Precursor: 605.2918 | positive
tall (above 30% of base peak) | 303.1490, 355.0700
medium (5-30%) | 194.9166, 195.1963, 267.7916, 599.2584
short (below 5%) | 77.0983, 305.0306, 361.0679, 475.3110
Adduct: [2M+H]+
Neutral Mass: 302.1419
Formula: C20H18N2O
Instrument: Bruker timsTOF Pro 2
Collision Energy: 20 eV
Ccs: 229.7
